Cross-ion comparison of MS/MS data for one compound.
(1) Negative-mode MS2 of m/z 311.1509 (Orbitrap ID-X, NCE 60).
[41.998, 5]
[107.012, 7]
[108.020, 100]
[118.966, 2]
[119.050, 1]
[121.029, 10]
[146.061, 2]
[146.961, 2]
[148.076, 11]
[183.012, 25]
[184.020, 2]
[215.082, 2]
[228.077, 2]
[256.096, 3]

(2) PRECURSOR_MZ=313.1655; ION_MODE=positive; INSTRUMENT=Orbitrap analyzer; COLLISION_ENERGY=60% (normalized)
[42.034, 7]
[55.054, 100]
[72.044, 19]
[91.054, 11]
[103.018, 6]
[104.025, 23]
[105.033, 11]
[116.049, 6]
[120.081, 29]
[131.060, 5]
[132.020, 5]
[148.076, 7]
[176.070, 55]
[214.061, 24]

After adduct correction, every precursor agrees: 312.1582 from 311.1509 as [M-H]-, 312.1582 from 313.1655 as [M+H]+.
FORMULA: C17H20N4O2
FRAGMENTS: from the [M+H]+ precursor, 214.061 C11H8N3O2+; 176.070 C10H10NO2+; 120.081 C8H10N+; 104.025 C7H4O+; 55.054 C4H7+
NAME: N4-[1-(cyclopropylmethyl)-1H-pyrazol-4-yl]-N1,N1-dimethylbenzene-1,4-dicarboxamide
SMILES: CN(C)C(=O)c1ccc(C(=O)Nc2cnn(CC3CC3)c2)cc1
